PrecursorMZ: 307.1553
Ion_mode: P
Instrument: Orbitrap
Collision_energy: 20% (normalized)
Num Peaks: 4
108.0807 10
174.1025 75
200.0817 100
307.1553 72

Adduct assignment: [M+H]+. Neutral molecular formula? C18H18N4O. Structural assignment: Cc1ccc(NC(=O)Nc2cc(C)nn2-c2ccccc2)cc1. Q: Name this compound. N-(4-methylphenyl)-N'-(3-methyl-1-phenyl-1H-pyrazol-5-yl)urea.
